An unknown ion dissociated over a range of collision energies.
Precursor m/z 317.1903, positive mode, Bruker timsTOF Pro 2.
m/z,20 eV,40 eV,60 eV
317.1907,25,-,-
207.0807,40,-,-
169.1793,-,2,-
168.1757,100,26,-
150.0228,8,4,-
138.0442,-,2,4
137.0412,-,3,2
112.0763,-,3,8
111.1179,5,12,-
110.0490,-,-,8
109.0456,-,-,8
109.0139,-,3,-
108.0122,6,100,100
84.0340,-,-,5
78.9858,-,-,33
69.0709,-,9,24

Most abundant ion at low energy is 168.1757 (C11H22N+); at high energy it is 108.0122 (C2H6NO2S+).
{"adduct": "[M+H]+", "fragments": "168.1757 C11H22N+, 111.1179 C8H15+, 108.0122 C2H6NO2S+, 78.9858 CH3O2S+, 69.0709 C5H9+", "formula": "C15H28N2O3S", "smiles": "CCC1CCC(N(C(=O)CCNS(C)(=O)=O)C2CC2)CC1"}
